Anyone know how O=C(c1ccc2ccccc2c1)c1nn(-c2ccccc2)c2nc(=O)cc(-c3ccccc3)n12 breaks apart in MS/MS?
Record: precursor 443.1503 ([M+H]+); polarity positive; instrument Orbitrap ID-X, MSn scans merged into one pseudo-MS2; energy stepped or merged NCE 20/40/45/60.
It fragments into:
Mz = 77.038; ab = 14; ann = C6H5+ | Mz = 95.049; ab = 8 | Mz = 126.046; ab = 8; ann = C10H6+ | Mz = 127.054; ab = 31; ann = C10H7+ | Mz = 145.065; ab = 51 | Mz = 155.049; ab = 100; ann = C11H7O+ | Mz = 155.060; ab = 49 | Mz = 443.150; ab = 14; ann = C28H19N4O2+
